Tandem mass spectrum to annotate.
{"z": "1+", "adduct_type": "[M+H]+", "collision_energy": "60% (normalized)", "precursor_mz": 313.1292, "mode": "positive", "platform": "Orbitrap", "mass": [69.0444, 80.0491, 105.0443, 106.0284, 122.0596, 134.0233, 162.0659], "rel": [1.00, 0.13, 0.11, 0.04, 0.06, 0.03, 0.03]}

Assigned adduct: [M+H]+. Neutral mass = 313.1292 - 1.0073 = 312.1219 Da.
Tolerance 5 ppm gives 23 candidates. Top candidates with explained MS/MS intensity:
C16H16N4O3 -1.0 ppm, 100%
C11H17ClN8O +1.7 ppm, 100%
C10H17N8O2P +2.3 ppm, 100%
C9H13FN10O2 +3.9 ppm, 100%
Candidate C16H16N4O3 preferred (-1.0 ppm, RDBE 11); candidates such as C11H17ClN8O achieve the same coverage only with more heteroatom kinds.
Formulas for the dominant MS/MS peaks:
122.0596 C7H8NO+, loss of C9H9N3O2
106.0284 C6H4NO+, loss of C10H13N3O2
105.0443 C6H5N2+, loss of C10H12N2O3
80.0491 C5H6N+, loss of C11H11N3O3
69.0444 C3H5N2+, loss of C13H12N2O3
Fragment-to-structure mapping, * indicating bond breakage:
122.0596 *Nc1ccc(OC)cc1
80.0491 *Cn1cccc1*
It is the C16H16N4O3 compound drawn as COc1ccc(NC(=O)c2cccn2Cc2noc(C)n2)cc1.
